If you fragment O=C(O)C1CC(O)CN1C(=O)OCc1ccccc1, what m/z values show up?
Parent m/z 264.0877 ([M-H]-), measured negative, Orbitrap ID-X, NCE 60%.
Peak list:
strong (>30%): 66.034 [C4H4N-] 84.008 [C3H2NO2-] 84.045 [C4H6NO-]
medium (5-30%): 57.034 [C3H5O-] 71.013 [C3H3O2-] 107.050
weak (<5%): 55.018 [C3H3O-] 82.029 [C4H4NO-]
